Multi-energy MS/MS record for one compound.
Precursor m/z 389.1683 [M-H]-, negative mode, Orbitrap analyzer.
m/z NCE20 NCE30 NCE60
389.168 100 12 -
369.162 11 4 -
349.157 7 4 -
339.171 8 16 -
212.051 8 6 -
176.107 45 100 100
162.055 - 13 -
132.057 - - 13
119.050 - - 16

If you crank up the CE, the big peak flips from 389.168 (C21H23F2N2O3-) to 176.107 (C11H14NO-).
{"fragments": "369.162 C21H22FN2O3-, 339.171 C20H23N2O3-, 176.107 C11H14NO-, 162.055 C9H8NO2-, 132.057 C9H8O-, 119.050 C8H7O-", "formula": "C21H24F2N2O3", "smiles": "CC(NC(=O)N1CCC(c2ccc(O)cc2)CC1)c1cccc(OC(F)F)c1"}
